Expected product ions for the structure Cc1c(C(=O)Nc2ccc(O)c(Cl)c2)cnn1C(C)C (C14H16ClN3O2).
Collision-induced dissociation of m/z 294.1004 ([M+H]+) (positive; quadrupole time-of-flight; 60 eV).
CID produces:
S, above 30% of base peak: 109.040 [C5H5N2O+]. M, 5-30%: 82.029	83.060 [C4H7N2+]	142.006 [C6H5ClNO+]. W, below 5%: 99.000 [C5H4Cl+]	102.034	106.029 [C6H4NO+]	166.006.
CCS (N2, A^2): 171.4
